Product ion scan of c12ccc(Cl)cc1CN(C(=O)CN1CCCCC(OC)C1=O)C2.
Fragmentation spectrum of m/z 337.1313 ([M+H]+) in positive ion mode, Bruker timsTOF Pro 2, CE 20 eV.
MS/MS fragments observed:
s [30-100%]: 184.097. m [5-30%]: 117.091 145.159 156.104 174.057 214.054 233.083 235.100.
CCS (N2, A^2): 260.6
